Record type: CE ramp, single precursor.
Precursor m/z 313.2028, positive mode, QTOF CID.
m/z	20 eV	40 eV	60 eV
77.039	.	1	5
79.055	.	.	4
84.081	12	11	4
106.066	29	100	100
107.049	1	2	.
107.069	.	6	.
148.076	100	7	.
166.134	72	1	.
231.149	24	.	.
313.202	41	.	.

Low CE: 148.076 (C9H10NO+) most intense. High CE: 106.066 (C7H8N+) most intense.
- How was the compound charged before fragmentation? [M+H]+
- Suggest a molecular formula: C18H24N4O
- Report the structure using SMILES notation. CC(=O)Nc1ccc(CN2CCCC(n3cc(C)cn3)C2)cc1
- What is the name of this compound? N-(4-{[3-(4-methyl-1H-pyrazol-1-yl)piperidin-1-yl]methyl}phenyl)acetamide
